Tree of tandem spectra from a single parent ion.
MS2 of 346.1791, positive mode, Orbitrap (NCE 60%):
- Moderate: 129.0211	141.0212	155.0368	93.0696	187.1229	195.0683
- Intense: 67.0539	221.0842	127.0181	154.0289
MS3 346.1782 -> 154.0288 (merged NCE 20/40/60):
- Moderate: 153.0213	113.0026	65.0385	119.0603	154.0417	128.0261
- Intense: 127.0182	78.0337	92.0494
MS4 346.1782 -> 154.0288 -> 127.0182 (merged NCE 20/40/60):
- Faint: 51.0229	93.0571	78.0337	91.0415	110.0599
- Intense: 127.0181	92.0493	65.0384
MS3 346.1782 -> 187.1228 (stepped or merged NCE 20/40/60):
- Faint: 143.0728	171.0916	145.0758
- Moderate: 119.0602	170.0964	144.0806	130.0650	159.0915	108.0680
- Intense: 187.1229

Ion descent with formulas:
C18H25ClN5+ -(C11H18N3)-> C7H7ClN2+ -(CHN)-> C6H6ClN+
C18H25ClN5+ -(C6H10ClN3)-> C12H15N2+
adduct: [M+H]+
formula: C18H24ClN5
smiles: c1cc(N2C3CCC2CC(n2cc(C(C)(C)C)nn2)C3)c(Cl)cn1
